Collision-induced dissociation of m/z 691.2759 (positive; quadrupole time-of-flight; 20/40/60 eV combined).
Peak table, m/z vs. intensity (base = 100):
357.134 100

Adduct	[2M+Na]+
Neutral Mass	334.1430
Formula	C19H18N4O2
